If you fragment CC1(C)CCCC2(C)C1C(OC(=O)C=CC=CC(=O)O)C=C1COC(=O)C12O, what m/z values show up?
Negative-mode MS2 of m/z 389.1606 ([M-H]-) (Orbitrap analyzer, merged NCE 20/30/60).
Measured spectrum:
> 30 % | 97.029, 141.019
5–30 % | 389.158, 247.133, 231.102
≤ 5 % | 101.024, 95.014
